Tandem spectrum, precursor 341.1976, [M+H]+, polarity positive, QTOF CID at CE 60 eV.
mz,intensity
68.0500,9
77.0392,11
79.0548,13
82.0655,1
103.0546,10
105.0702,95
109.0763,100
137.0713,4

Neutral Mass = 340.1899
Precursor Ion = C19H25N4O2+
Fragments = 137.0713 C7H9N2O+, 109.0763 C6H9N2+, 105.0702 C8H9+, 103.0546 C8H7+, 79.0548 C6H7+, 77.0392 C6H5+, 68.0500 C4H6N+
Diagnostic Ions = 77.0392 = phenyl
Formula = C19H24N4O2
Rdbe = 10
Groups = amide, lactam, benzene ring, pyrazole
Smiles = Cc1ccc(CN2CCC(NC(=O)Cc3c(C)n[nH]c3C)C2=O)cc1
